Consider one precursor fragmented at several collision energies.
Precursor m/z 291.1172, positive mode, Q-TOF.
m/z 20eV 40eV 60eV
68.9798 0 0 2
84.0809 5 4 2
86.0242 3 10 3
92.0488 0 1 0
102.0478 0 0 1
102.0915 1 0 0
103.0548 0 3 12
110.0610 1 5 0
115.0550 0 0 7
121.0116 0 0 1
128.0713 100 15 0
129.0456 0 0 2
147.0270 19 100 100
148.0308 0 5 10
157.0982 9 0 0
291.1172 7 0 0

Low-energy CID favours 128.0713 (C6H10NO2+), whereas high-energy CID favours 147.0270 (C9H7S+).
{"adduct": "[M+H]+", "formula": "C15H18N2O2S", "smiles": "C1C(O)CC(C)N1C(=O)NCc1cc2ccccc2s1"}
